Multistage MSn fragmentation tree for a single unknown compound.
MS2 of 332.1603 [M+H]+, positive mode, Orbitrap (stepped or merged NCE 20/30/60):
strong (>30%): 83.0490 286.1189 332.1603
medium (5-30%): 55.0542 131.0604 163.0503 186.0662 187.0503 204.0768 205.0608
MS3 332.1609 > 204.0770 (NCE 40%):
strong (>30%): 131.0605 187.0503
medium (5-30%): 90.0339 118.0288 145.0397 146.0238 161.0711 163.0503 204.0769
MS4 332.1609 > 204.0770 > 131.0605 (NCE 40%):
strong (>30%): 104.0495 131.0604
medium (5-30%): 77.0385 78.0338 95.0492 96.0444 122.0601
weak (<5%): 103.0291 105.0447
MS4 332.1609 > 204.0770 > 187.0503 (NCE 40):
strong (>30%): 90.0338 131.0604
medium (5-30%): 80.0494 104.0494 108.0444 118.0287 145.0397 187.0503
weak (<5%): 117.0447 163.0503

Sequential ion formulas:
C17H22N3O4+ -(C7H12O2)-> C10H10N3O2+ -(C2H3NO2)-> C8H7N2+
C17H22N3O4+ -(C7H12O2)-> C10H10N3O2+ -(H3N)-> C10H7N2O2+
{"formula": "C17H21N3O4", "smiles": "CCOC1COCCC1NC(=O)c1cccn2c(=O)cc(C)nc12"}
